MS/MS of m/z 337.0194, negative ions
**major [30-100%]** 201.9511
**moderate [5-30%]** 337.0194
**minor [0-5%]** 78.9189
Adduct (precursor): [M-H]-. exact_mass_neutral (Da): 338.0266. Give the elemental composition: C14H15BrN2O3. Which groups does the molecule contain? amide, alcohol, pyridine, furan, aryl bromide. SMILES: Cc1cc(Br)oc1C(=O)NC(CO)Cc1ccncc1. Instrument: Bruker timsTOF Pro 2. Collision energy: 20 eV. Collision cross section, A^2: 171.7.
